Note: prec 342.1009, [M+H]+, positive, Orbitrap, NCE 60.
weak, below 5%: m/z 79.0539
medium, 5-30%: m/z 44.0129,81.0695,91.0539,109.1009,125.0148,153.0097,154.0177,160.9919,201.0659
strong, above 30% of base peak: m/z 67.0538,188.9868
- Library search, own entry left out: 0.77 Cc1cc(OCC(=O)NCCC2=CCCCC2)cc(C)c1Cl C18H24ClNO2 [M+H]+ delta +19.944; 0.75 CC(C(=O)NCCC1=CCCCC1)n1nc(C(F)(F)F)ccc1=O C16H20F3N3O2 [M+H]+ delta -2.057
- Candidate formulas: C15H19NO6S (+0.9 ppm), C10H17ClF5N3O2 (+2.0 ppm), C17H21Cl2NO2 (-3.8 ppm); 41 CHNOPSFCl formulas within 5 ppm
- So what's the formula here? C17H21Cl2NO2
- Molecular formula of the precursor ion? C17H22Cl2NO2+
- Fragment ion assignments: 188.9868 C8H7Cl2O+; 160.9919 C7H7Cl2+; 125.0148 C7H6Cl+; 109.1009 C8H13+; 67.0538 C5H7+
- For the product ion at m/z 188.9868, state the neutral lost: C9H15NO
- Enter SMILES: CC(Oc1ccc(Cl)cc1Cl)C(=O)NCCC1=CCCCC1
